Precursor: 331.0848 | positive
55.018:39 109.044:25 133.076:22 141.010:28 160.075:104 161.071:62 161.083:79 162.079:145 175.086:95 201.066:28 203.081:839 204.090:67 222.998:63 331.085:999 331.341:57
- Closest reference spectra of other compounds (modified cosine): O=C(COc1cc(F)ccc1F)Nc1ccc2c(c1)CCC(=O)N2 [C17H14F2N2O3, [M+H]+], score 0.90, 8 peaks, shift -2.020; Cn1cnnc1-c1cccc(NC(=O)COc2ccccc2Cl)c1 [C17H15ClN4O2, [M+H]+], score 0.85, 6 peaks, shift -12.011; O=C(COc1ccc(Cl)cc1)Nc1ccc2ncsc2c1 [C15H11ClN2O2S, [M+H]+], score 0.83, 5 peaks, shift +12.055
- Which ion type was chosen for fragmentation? [M+H]+
- Molecular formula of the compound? C17H15ClN2O3
- Fragment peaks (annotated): 204.090 C11H12N2O2+, 203.081 C11H11N2O2+, 175.086 C10H11N2O+, 162.079 C9H10N2O+, 161.071 C9H9N2O+, 160.075 C10H10NO+, 55.018 C3H3O+
- Does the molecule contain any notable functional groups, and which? amide, lactam, benzene ring, aryl chloride
- 2D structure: O=C(COc1ccc(Cl)cc1)Nc1ccc2c(c1)CCC(=O)N2
- Instrument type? Orbitrap ID-X
- Collision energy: stepped or merged NCE 20/45/60
